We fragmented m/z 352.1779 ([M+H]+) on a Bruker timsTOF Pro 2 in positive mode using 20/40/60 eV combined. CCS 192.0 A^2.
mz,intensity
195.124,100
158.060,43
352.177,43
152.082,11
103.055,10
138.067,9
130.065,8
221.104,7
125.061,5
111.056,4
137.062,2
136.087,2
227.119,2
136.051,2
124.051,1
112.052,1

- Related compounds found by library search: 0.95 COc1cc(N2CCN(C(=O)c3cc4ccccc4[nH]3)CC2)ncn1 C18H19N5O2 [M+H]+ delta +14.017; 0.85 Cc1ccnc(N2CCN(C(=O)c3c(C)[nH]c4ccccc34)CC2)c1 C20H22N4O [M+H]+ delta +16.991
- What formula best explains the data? C19H21N5O2
- Number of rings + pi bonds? 12
- Proposed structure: c1(C)ccc2cc(C(=O)N3CCN(c4cc(OC)ncn4)CC3)[nH]c2c1
- Exam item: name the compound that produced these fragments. 2-[4-(6-methoxypyrimidin-4-yl)piperazine-1-carbonyl]-6-methyl-1H-indole
